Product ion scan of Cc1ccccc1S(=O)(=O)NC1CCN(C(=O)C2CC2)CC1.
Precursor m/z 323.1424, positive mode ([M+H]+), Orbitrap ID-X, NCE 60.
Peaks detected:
# over 30%
56.049 [C3H6N+] / 69.033 [C4H5O+] / 84.080 [C5H10N+]
# 5 to 30%
41.038 [C3H5+] / 55.054 [C4H7+] / 67.054 [C5H7+] / 82.065 [C5H8N+] / 91.054 [C7H7+]
